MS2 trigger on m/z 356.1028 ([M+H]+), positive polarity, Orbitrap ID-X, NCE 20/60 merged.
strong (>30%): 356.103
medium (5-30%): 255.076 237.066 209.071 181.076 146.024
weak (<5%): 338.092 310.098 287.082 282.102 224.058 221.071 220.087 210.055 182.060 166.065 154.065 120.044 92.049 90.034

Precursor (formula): C21H14N3O3+. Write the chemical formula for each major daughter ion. 237.066 C14H9N2O2+; 209.071 C13H9N2O+; 182.060 C12H8NO+. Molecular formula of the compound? C21H13N3O3. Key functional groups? lactam; phenol; benzene ring; pyrimidine. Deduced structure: O=C1Nc2ccccc2-c2nc3ccccc3c(=O)n2-c2c(O)cccc21.
